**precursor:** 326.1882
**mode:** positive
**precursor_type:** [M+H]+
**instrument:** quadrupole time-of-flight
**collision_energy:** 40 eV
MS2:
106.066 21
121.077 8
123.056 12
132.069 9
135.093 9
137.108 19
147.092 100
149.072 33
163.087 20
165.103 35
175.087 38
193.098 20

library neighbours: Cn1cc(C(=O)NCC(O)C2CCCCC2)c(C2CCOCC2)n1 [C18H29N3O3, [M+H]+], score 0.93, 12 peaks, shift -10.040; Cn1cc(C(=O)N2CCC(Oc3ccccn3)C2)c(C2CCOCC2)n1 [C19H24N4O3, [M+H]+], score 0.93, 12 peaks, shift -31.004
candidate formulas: C18H28ClNO2 (+0.2 ppm), C11H28ClN7S (-1.9 ppm), C16H24FN3O3 (+2.3 ppm), C14H21F2N7 (-5.3 ppm), C16H24F5N (-6.0 ppm); 27 CHNOPSFCl formulas within 10 ppm
formula: C16H24FN3O3
rdbe: 6
groups: amide, alcohol, piperidine, pyrazole
name: {3-fluoro-1-[1-methyl-3-(oxan-4-yl)-1H-pyrazole-4-carbonyl]piperidin-3-yl}methanol
smiles: c1c(C(=O)N2CCCC(F)(CO)C2)c(C2CCOCC2)nn1C
